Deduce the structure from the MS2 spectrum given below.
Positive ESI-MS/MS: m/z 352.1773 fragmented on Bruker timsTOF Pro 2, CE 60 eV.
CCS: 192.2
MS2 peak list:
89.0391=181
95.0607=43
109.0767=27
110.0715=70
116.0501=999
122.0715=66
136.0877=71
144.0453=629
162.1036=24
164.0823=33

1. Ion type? [M+H]+
2. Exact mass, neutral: 351.1695
3. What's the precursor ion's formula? C19H22N5O2+
4. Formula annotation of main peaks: 164.0823 C8H10N3O+, 144.0453 C9H6NO+, 136.0877 C7H10N3+, 122.0715 C6H8N3+, 116.0501 C8H6N+, 110.0715 C5H8N3+, 95.0607 C5H7N2+
5. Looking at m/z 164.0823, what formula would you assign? C8H10N3O+
6. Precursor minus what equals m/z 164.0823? C11H12N2O
7. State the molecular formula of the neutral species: C19H21N5O2
8. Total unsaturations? 12
9. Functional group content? amide; aniline nitrogen; pyridine; pyrimidine
10. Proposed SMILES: Cc1nccc(NC2COCCC2NC(=O)c2cc3ccccn3c2)n1
